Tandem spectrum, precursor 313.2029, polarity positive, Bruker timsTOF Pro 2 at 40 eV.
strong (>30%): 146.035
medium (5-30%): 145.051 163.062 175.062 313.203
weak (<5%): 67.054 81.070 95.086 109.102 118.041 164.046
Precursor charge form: [M+H]+. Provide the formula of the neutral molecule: C18H24N4O. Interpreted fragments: 175.062 C8H7N4O+; 163.062 C7H7N4O+; 146.035 C7H4N3O+; 145.051 C7H5N4+; 95.086 C7H11+. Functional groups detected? amide; pyrrolidine; imidazole; pyrimidine. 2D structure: O=C(c1cn2cccnc2n1)N1CCCC1CC1CCCCC1. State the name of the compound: 2-(cyclohexylmethyl)-1-{imidazo[1,2-a]pyrimidine-2-carbonyl}pyrrolidine.
